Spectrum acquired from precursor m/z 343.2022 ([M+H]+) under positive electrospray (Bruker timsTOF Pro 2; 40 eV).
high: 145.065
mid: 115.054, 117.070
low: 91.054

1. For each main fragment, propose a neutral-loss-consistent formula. 145.065 C10H9O+, 117.070 C9H9+, 115.054 C9H7+
2. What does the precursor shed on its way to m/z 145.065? C10H18N2O2
3. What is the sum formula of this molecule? C20H26N2O3
4. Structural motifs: amide, benzene ring, piperidine, morpholine
5. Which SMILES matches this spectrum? c12ccc(C(=O)N3CCCC(C(=O)N4CCOCC4)C3)cc1CCC2
